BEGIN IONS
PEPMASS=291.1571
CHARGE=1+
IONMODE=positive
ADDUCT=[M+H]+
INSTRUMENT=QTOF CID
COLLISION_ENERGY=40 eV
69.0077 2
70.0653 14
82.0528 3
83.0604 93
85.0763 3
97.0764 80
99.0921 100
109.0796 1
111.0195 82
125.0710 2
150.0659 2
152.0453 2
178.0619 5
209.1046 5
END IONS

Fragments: 111.0195 C4H3N2O2+; 99.0921 C5H11N2+; 97.0764 C5H9N2+; 83.0604 C4H7N2+; 70.0653 C4H8N+
Formula: C13H18N6O2
Rdbe: 8
Smiles: n1occc1NC(=O)N1CCN(C)C(c2nccn2C)C1
